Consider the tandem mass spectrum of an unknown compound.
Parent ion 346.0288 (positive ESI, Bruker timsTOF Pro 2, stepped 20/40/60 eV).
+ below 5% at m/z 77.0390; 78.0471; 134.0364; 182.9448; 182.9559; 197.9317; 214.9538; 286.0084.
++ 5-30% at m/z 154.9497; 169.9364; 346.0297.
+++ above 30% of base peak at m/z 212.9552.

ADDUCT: [M+H]+
FORMULA: C13H16BrNO5
SMILES: COC(=O)C(C)(O)CNC(=O)c1ccc(Br)cc1OC
